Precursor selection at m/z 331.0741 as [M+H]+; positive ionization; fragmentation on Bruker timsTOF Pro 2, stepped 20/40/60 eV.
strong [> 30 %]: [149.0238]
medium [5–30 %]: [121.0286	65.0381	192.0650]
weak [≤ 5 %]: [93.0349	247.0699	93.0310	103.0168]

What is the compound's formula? C16H14N2O4S. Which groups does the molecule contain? carboxylic acid; amide; lactam; benzene ring; piperazine; thiophene. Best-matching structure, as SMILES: O=C(O)c1ccc(C(=O)N2CCNC(=O)C2c2cccs2)cc1.
